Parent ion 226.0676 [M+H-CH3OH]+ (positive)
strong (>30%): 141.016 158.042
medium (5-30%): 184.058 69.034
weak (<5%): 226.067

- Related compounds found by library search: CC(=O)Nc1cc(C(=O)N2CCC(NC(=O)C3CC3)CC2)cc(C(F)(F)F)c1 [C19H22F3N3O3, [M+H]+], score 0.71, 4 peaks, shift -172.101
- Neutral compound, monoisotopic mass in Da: 257.0863
- Molecular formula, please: C12H13F2NO3
- Annotated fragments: 184.058 C9H8F2NO+; 158.042 C7H6F2NO+; 141.016 C7H3F2O+; 69.034 C4H5O+
- Structure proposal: COC(=O)CC(C)NC(=O)c1c(F)cccc1F
- MS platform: Bruker timsTOF Pro 2
- CE: 20 eV
- Collision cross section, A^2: 150.4
